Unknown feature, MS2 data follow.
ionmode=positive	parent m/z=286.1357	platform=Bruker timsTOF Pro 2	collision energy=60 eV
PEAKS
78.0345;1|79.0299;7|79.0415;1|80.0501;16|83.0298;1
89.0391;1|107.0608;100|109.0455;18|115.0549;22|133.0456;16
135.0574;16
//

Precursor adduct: [M+H]+
State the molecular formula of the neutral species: C16H16FN3O
Which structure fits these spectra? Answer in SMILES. O=C(CCc1ccncn1)N1CCC1c1ccccc1F
What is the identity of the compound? 1-[2-(2-fluorophenyl)azetidin-1-yl]-3-(pyrimidin-4-yl)propan-1-one
